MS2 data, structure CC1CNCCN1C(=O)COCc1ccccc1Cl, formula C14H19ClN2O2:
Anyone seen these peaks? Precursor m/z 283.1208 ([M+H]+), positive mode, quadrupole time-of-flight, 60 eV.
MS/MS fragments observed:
HIGH (over 30%) | 125.016 [C7H6Cl+] 89.040 [C7H5+]
MID (5 to 30%) | 99.001 90.047 [C7H6+]
